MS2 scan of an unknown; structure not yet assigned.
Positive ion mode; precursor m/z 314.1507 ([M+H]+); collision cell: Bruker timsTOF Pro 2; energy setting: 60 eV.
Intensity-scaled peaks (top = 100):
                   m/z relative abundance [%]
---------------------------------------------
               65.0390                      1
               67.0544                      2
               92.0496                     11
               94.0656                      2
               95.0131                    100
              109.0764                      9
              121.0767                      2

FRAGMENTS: 109.0764 C6H9N2+, 95.0131 C5H3O2+, 92.0496 C6H6N+
FORMULA: C17H19N3O3
RDBE: 10
GROUPS: amide, pyridine, piperidine, furan
SMILES: Cc1ccnc(NC(=O)C2CCCN(C(=O)c3ccco3)C2)c1
